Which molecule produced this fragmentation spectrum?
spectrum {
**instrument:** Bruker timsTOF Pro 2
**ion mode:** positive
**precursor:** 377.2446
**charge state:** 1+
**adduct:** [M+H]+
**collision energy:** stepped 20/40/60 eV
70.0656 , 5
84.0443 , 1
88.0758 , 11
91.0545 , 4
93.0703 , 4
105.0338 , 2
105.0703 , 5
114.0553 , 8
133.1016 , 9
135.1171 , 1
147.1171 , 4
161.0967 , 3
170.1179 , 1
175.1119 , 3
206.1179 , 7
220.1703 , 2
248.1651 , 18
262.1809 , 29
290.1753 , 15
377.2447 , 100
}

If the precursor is [M+H]+, then M = 377.2446 - 1.0073 = 376.2373 Da.
My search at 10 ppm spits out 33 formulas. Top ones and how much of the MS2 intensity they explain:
C14H32N8O2S +1.1 ppm, 78%
C21H32N2O4 +3.0 ppm, 100%
C14H29FN8O3 +7.1 ppm, 89%
Assigned: C21H32N2O4; ppm error +3.0; rings + double bonds 7.
Product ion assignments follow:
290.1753 C17H24NO3+, loss of C4H9NO
262.1809 C16H24NO2+, loss of C5H9NO2
248.1651 C15H22NO2+, loss of C6H11NO2
133.1016 C10H13+, loss of C11H20N2O4
88.0758 C4H10NO+, loss of C17H23NO3
These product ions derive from CC1(O)CN(C(=O)CC23CC4CC(C2)CC(C(=O)N2CC(C)(O)C2)(C4)C3)C1, molecular formula C21H32N2O4.
